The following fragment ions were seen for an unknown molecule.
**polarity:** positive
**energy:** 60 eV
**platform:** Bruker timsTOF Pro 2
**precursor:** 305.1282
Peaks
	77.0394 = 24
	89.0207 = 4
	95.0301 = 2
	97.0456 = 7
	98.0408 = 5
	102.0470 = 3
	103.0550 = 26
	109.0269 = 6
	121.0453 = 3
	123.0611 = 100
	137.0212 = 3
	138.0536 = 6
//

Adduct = [M+H]+
Formula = C14H16F4N2O
Smiles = Cc1cc(CNC(=O)C2CNCC2C(F)(F)F)ccc1F
Name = (3S,4S)-N-[(4-fluoro-3-methylphenyl)methyl]-4-(trifluoromethyl)pyrrolidine-3-carboxamide
